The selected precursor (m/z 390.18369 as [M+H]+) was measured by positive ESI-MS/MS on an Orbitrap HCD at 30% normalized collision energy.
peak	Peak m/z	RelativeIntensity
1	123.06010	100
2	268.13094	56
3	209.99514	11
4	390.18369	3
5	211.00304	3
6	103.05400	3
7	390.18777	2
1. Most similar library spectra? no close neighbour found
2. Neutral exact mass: 389.1764
3. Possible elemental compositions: C21H20FN7 (0.0 ppm), C13H33ClN5O2PS (-4.4 ppm), C20H25ClFN5 (-4.7 ppm); 48 CHNOPSFCl formulas within 5 ppm
4. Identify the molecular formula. C21H20FN7
5. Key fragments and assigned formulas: 268.13094 C13H14N7+, 123.06010 C8H8F+
6. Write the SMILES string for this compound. CC(Nc1cc(-c2cnn(C)c2)cc(Nc2cnccn2)n1)c1ccc(F)cc1
7. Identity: ilginatinib
